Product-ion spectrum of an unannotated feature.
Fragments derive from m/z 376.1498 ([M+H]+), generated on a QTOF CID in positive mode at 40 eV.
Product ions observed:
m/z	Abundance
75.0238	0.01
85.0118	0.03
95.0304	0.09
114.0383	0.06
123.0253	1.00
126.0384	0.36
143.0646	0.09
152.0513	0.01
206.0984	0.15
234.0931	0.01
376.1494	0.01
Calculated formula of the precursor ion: C19H23FN3O2S+
What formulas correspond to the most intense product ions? 206.0984 C12H13FNO+; 95.0304 C6H4F+
MolecularFormula: C19H22FN3O2S
RDB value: 10
Which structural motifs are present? amide; benzene ring; piperidine; thiazole; aryl fluoride
Top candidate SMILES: Cc1nc(CCNC(=O)C2CCN(C(=O)c3ccc(F)cc3)CC2)cs1
